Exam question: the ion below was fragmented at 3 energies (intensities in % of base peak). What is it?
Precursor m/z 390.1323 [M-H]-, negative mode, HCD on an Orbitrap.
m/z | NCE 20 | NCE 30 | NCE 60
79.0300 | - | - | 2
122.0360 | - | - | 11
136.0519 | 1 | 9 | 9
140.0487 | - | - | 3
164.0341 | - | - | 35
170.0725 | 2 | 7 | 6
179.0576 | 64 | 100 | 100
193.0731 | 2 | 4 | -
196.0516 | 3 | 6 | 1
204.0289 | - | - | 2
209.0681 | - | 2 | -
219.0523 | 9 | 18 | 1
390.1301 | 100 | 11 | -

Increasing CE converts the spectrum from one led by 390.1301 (C19H16N7O3-) to one led by 179.0576 (C7H7N4O2-).
1. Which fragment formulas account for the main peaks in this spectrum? 219.0523 C9H7N4O3-, 179.0576 C7H7N4O2-, 164.0341 C6H4N4O2-, 122.0360 C5H4N3O-
2. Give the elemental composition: C19H17N7O3
3. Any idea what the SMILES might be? Cn1c(=O)c2c(ncn2CC(=O)Nc2ccc(-c3ccccc3)nn2)n(C)c1=O
